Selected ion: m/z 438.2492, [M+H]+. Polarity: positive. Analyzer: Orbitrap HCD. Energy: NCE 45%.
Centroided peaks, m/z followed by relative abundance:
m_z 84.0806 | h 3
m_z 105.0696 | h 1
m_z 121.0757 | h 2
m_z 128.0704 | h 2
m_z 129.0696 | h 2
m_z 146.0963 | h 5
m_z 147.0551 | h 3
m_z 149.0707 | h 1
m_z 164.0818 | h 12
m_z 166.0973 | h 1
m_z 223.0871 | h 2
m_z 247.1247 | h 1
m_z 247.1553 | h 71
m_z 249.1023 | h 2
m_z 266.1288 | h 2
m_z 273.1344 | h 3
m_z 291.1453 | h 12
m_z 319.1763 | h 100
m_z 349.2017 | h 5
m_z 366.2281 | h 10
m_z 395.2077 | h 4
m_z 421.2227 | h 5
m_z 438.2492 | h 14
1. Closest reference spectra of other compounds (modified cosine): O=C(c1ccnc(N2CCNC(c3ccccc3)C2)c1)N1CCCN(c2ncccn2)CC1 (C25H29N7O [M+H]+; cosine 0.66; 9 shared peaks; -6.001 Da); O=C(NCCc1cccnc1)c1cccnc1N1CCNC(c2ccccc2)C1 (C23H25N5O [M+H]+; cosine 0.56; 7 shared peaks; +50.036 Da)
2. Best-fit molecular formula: C24H31N5O3
3. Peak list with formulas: 366.2281 C21H28N5O+; 319.1763 C16H23N4O3+; 291.1453 C14H19N4O3+; 247.1553 C13H19N4O+; 164.0818 C8H10N3O+
4. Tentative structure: N1(C(=O)OCC)CCC(NC(=O)c2ccnc(N3CCNC(c4ccccc4)C3)c2)CC1
5. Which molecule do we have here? ETHYL 4-[2-(3-PHENYLPIPERAZIN-1-YL)PYRIDINE-4-AMIDO]PIPERIDINE-1-CARBOXYLATE
